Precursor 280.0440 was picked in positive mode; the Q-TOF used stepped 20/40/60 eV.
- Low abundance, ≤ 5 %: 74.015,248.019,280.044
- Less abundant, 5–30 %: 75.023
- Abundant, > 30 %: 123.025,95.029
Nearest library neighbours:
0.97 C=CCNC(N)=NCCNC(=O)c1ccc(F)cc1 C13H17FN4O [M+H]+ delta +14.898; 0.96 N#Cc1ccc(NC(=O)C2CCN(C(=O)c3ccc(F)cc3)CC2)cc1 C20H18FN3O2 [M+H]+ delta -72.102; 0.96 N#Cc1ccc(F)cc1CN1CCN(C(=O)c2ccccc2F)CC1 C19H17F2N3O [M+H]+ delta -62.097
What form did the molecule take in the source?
[M+H]+
What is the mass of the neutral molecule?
279.0365
Determine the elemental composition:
C13H10FNO3S
Which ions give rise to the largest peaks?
123.025 C7H4FO+; 95.029 C6H4F+; 75.023 C6H3+; 74.015 C6H2+
Structural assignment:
COC(=O)c1csc(NC(=O)c2cccc(F)c2)c1
